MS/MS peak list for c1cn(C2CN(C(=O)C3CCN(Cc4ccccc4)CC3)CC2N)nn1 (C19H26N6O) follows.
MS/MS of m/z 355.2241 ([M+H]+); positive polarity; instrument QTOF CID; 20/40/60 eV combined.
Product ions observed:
tall	91.0548	202.1234	355.2249
medium	174.1283	271.1812
short	126.1030
